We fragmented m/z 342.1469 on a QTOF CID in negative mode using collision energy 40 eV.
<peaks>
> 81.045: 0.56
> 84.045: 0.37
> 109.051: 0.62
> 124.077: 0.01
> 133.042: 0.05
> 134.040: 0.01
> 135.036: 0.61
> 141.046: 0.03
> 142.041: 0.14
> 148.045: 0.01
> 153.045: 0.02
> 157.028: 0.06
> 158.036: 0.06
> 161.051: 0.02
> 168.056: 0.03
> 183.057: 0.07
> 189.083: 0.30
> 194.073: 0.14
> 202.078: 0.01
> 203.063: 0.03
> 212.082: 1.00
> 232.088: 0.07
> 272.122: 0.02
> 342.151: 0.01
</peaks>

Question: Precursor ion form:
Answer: [M-H]-
Question: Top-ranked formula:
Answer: C16H18FN7O
Question: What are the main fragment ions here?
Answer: 212.082 C12H10N3O-; 189.083 C11H10FN2-; 183.057 C11H7N2O-; 135.036 C7H4FN2-; 109.051 C4H5N4-; 84.045 C4H6NO-; 81.045 C4H5N2-
Question: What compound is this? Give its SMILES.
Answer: CC(C)(NC(=O)C1CCN(c2ccc(C#N)cc2F)C1)c1nnn[nH]1
